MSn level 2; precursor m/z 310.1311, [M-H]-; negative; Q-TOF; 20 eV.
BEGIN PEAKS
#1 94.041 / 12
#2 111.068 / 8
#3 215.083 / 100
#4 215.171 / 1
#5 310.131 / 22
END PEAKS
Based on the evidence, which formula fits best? C16H17N5O2. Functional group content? amide, benzene ring. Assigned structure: CC(NC(=O)CCc1ncc(-c2ccccc2)o1)c1nc[nH]n1. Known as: 3-(5-phenyl-1,3-oxazol-2-yl)-N-[1-(1H-1,2,4-triazol-3-yl)ethyl]propanamide.
